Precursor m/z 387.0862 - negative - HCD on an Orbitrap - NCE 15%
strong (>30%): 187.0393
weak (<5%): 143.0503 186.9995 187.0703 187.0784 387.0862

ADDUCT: [M-H]-
FORMULA: C23H16O6
SMILES: O=C(O)c1cc2ccccc2c(Cc2c(O)c(C(=O)O)cc3ccccc23)c1O
NAME: Pamoic acid
